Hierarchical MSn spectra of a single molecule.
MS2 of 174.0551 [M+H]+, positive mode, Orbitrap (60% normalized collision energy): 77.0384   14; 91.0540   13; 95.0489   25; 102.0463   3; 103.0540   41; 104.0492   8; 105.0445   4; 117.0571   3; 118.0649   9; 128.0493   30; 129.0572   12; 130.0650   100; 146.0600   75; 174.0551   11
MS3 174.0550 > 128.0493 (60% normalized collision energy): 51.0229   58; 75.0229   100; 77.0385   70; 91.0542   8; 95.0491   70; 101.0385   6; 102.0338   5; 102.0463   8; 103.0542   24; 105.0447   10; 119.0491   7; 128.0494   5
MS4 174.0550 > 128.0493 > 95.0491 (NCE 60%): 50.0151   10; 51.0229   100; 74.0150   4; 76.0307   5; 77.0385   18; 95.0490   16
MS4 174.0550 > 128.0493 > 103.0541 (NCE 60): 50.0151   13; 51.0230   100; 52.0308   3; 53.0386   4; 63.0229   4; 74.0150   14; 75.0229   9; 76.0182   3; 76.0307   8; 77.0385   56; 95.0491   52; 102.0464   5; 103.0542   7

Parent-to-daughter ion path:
C10H8NO2+ -(CH2O2)-> C9H6N+
FORMULA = C10H7NO2
CLASS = Quinoline carboxylic acids
SMILES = O=C(O)c1ccnc2ccccc12
NAME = Quinoline-4-carboxylic acid
